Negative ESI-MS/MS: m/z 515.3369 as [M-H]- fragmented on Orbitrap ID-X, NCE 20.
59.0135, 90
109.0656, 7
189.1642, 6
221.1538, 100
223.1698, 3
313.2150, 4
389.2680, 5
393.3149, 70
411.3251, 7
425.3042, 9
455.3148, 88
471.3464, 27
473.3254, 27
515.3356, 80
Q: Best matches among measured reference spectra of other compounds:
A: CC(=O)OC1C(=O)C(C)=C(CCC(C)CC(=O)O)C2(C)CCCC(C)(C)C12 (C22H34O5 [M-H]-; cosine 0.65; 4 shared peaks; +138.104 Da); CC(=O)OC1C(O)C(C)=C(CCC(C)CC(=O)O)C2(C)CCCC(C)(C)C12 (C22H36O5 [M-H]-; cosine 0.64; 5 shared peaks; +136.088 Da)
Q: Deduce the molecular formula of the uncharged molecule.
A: C31H48O6
Q: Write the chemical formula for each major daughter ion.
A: 455.3148 C29H43O4-, 221.1538 C14H21O2-, 59.0135 C2H3O2-
Q: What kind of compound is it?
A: Steroid esters
Q: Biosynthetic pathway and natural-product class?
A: Terpenoids > Triterpenoids
Q: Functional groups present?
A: carboxylic acid, ester, alcohol, steroid-type tetracycle, prenyl
Q: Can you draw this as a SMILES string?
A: CC(=O)OC1CC2(C)C(CC(O)C3C4(C)CCC(O)C(C)C4CCC32C)C1=C(CCC=C(C)C)C(=O)O
Q: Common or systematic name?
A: fusidic acid
Q: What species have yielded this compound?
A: Escherichia coli
